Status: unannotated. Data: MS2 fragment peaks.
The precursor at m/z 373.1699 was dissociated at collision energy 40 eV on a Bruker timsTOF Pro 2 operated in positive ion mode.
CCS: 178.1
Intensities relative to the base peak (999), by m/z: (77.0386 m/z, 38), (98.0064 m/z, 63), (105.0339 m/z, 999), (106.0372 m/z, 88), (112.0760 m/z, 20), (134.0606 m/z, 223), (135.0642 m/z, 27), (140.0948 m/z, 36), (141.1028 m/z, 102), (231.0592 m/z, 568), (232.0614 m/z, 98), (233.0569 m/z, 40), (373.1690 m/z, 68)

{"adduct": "[M+H]+", "fragments": "231.0592 C12H11N2OS+; 141.1028 C7H13N2O+; 134.0606 C8H8NO+; 105.0339 C7H5O+; 98.0064 C4H4NS+", "diagnostic_ions": "105.0339 = benzoyl, 77.0386 = phenyl", "formula": "C19H24N4O2S", "groups": "amide, tertiary amine, benzene ring, piperazine, morpholine, thiazole", "smiles": "C1CN2CCOCC2CN1Cc1csc(CNC(=O)c2ccccc2)n1"}
